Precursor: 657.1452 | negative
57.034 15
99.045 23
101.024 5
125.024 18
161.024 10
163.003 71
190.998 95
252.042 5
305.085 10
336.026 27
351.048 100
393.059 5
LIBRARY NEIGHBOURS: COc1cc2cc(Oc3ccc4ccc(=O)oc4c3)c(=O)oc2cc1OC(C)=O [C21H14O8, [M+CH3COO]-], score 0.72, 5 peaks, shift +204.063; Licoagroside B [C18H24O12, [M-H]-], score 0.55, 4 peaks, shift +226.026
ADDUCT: [M-H]-
FORMULA: C31H30O16
FRAGMENTS: 351.048 C19H11O7-, 336.026 C18H8O7-, 99.045 C5H7O2-
NP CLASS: Shikimates and Phenylpropanoids / Coumarins / Simple coumarins
SMILES: COc1cc2cc(Oc3ccc4ccc(=O)oc4c3)c(=O)oc2cc1OC1OC(COC(=O)CC(C)(O)CC(=O)O)C(O)C(O)C1O
NAME: HY-N8128
MAIN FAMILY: Thymelaeaceae
INSTRUMENT: Orbitrap ID-X
COLLISION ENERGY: NCE 20/30/60 merged
